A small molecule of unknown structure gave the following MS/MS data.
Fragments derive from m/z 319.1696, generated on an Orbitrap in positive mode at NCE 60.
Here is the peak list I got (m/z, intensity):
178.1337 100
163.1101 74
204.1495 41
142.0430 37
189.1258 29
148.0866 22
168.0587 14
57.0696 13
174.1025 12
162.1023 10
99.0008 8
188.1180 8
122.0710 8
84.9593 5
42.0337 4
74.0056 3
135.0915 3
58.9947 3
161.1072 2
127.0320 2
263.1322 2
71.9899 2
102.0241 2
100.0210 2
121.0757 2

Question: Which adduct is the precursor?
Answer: [M+H]+
Question: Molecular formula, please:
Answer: C15H22N6S
Question: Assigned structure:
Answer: Cc1nnc(N2CCN(c3ccc(C(C)(C)C)nn3)CC2)s1
